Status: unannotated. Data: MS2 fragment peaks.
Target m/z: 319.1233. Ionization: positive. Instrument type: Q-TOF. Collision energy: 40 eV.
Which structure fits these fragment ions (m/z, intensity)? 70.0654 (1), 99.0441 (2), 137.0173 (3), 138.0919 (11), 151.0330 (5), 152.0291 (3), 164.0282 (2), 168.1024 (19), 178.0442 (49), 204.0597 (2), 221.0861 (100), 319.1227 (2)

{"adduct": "[M+H]+", "formula": "C15H18N4O2S", "smiles": "O=C(C1CCOC1)N1CCN(c2nc3cccnc3s2)CC1"}
